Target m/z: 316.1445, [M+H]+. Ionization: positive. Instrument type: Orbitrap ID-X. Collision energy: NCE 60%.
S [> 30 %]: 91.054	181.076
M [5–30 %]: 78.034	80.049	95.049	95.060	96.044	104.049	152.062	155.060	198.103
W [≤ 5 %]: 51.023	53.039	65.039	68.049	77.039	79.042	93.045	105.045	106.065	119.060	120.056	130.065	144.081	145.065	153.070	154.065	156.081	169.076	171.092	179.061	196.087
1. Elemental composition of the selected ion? C20H18N3O+
2. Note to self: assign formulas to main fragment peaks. 198.103 C12H12N3+, 181.076 C12H9N2+, 104.049 C7H6N+, 91.054 C7H7+, 80.049 C5H6N+
3. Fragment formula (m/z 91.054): C7H7+
4. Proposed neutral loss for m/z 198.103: C8H6O
5. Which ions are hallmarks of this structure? 91.054 = benzyl/tropylium
6. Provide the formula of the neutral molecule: C20H17N3O
7. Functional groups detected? amide; benzene ring; pyridine
8. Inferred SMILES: O=C(Cc1ccccc1)NN=C(c1ccccc1)c1cccnc1
